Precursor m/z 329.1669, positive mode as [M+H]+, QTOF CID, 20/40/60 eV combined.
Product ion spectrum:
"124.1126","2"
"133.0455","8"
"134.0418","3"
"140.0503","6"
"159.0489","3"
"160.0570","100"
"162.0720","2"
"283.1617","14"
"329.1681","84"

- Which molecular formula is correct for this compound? C19H21FN2O2
- Report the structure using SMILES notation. n1cccc2cc(F)cc(CN3C(C(=O)O)CC4CCCCC43)c12
- What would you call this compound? 1-[(6-fluoroquinolin-8-yl)methyl]-octahydro-1H-indole-2-carboxylic acid
